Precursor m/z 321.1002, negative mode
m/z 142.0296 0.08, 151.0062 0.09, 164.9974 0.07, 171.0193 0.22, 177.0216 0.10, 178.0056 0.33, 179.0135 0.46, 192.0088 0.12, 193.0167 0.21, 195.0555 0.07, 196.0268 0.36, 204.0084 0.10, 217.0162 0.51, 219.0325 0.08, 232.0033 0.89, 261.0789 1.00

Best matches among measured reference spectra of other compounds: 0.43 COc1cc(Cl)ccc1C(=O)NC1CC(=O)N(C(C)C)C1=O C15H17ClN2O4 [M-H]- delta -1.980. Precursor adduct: [M-H]-. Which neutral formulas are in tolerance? C11H20Cl2N6O (-0.3 ppm), C10H20ClN6O2P (+0.3 ppm), C10H14N10OS (+0.6 ppm), C9H16ClFN8O2 (+1.9 ppm), C16H19ClN2O3 (-2.9 ppm); 30 CHNOPSFCl formulas within 5 ppm. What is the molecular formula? C16H19ClN2O3. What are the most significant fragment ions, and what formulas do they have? 261.0789 C14H14ClN2O-, 217.0162 C11H6ClN2O-, 196.0268 C11H4N2O2-, 193.0167 C9H6ClN2O-, 178.0056 C9H5ClNO-. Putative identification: METHYL 8-CHLORO-4-[(3-METHYLBUTYL)AMINO]-2-OXO-1,2-DIHYDROQUINOLINE-3-CARBOXYLATE. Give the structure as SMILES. COC(=O)c1c(NCCC(C)C)c2cccc(Cl)c2[nH]c1=O. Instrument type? Orbitrap ID-X. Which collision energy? 60% (normalized).
